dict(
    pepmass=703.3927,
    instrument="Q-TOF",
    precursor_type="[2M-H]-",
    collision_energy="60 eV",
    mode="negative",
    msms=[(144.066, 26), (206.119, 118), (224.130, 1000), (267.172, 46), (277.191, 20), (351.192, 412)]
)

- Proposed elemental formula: C18H28N2O5
- Label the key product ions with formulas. 351.192 C18H27N2O5-, 224.130 C12H18NO3-, 206.119 C12H16NO2-
- Best-matching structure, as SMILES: C1CCCCC(N2CC(C(=O)N3CCOC(CC(=O)O)C3)CC2=O)C1
